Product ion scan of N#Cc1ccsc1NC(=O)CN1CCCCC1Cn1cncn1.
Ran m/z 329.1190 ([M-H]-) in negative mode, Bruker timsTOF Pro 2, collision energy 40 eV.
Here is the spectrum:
246.0703: 1.00
121.9948: 0.72
68.0249: 0.57
329.1175: 0.33
260.0861: 0.29
123.0024: 0.28
95.9906: 0.10
164.0053: 0.09
89.0141: 0.09
218.0396: 0.06
192.0227: 0.03
